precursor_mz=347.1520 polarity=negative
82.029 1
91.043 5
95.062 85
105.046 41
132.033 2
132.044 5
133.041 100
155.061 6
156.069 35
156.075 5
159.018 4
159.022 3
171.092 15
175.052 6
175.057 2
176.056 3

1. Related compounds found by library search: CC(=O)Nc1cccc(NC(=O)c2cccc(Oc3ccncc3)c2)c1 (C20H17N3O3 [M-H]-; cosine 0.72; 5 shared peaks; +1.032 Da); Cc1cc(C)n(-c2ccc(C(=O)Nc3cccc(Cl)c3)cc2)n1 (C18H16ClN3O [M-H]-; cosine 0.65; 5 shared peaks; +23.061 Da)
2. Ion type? [M-H]-
3. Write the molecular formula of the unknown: C20H20N4O2
4. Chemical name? 4-(3,5-dimethyl-1H-pyrazol-1-yl)-N-(4-acetamidophenyl)benzamide
5. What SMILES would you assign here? c1(C)cc(C)nn1-c1ccc(C(=O)Nc2ccc(NC(C)=O)cc2)cc1
6. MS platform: Bruker timsTOF Pro 2
7. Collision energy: 60 eV
8. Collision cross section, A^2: 199.8
